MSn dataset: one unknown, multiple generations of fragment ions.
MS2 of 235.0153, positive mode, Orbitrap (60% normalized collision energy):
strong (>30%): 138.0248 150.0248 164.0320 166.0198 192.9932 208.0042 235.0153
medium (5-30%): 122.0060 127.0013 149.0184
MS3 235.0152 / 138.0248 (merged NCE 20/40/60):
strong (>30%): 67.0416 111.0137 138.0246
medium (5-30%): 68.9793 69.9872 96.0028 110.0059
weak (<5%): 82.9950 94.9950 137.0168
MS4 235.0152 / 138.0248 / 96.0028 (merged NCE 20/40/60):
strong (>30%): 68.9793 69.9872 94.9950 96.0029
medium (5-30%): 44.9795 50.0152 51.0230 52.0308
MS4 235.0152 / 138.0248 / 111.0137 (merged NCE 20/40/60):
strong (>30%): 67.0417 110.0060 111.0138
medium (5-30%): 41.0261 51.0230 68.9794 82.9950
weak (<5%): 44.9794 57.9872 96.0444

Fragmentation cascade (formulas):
C8H6F3N2OS+, minus C2F3O gives C6H6N2S+, minus CH2N2 gives C5H4S+
C8H6F3N2OS+, minus C2F3O gives C6H6N2S+, minus CHN gives C5H5NS+
Q: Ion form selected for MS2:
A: [M+H]+
Q: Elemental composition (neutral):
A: C8H5F3N2OS
Q: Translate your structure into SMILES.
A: Nc1nc2ccc(OC(F)(F)F)cc2s1
Q: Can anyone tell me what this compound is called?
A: riluzole
